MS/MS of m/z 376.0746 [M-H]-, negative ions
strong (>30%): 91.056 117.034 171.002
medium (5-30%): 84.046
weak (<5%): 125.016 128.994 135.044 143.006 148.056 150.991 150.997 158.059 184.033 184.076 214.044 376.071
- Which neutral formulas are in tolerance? C19H17ClFNO4 (-3.0 ppm), C10H18F2N3O8P (+5.1 ppm), C12H19ClF3N3O3S (+8.2 ppm); 142 CHNOPSFCl formulas within 10 ppm
- What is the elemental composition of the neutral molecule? C19H17ClFNO4
- Fragment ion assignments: 214.044 C10H10ClFNO-; 171.002 C8H5ClFO-; 117.034 C8H5O-; 91.056 C7H7-; 84.046 C4H6NO-
- Connectivity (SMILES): O=C(O)c1ccc(CC(=O)N2CCOC(c3ccc(F)cc3Cl)C2)cc1
- Which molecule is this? 4-{2-[2-(2-chloro-4-fluorophenyl)morpholin-4-yl]-2-oxoethyl}benzoic acid
- MS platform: Bruker timsTOF Pro 2
- CE: 40 eV
- Collision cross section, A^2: 183.9
